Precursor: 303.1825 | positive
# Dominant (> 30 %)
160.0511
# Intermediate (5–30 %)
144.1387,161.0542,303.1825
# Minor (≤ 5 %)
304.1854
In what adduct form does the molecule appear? [M+H]+
Which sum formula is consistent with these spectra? C16H22N4O2
Formula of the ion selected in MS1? C16H23N4O2+
Suggested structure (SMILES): C1CCCC(CCNC(=O)Nc2ccc3nccn3c2)C1O
Compound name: rac-1-{2-[(1R,2R)-2-hydroxycyclohexyl]ethyl}-3-{imidazo[1,2-a]pyridin-6-yl}urea
Instrument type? Bruker timsTOF Pro 2
Energy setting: 20 eV
Collision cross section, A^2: 177.2
